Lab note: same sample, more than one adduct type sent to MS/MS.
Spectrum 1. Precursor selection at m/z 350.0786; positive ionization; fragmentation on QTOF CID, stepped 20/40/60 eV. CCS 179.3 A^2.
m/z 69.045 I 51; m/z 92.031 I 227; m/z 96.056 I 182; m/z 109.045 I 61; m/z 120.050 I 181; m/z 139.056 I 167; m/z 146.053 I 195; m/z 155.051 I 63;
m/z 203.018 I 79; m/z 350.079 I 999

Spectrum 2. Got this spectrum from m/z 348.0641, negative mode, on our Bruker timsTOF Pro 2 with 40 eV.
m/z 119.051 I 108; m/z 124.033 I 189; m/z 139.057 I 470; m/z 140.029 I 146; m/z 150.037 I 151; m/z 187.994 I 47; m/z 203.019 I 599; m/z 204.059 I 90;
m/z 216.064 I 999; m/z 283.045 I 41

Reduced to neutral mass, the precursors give 349.0713 from 350.0786 as [M+H]+; 349.0714 from 348.0641 as [M-H]-.
Suggest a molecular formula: C13H14F3N3O3S
What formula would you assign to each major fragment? from the [M-H]- precursor, 203.019 C8H8FO3S-; 187.994 C5H3FN3O2S-; 139.057 C8H8FO-
Structure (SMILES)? O=S(=O)(Nc1cnn(CC(F)F)c1)c1ccc(OC)c(F)c1C
Molecule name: N-[1-(2,2-difluoroethyl)-1H-pyrazol-4-yl]-3-fluoro-4-methoxy-2-methylbenzene-1-sulfonamide
